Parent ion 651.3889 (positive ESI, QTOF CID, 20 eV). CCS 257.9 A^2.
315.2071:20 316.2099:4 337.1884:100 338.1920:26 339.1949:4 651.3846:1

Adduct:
[2M+Na]+
What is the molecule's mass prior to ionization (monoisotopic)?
314.1994
Write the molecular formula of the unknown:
C19H26N2O2
Annotated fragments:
337.1884 C19H26N2NaO2+
